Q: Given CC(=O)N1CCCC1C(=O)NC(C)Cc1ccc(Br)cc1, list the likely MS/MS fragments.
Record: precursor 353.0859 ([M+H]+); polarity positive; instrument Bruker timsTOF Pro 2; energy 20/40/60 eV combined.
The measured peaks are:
353.087 3
313.074 2
140.071 55
112.076 100
70.065 100
